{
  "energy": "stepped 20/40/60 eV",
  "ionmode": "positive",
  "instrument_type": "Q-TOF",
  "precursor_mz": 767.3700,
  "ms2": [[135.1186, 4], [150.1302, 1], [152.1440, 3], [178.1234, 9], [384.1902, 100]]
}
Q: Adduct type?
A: [2M+H]+
Q: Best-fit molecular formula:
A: C19H24F3N3O2
Q: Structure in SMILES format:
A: O=C(NCc1cccnc1OCC(F)(F)F)N1CC2CC3CC(C2)CC1C3
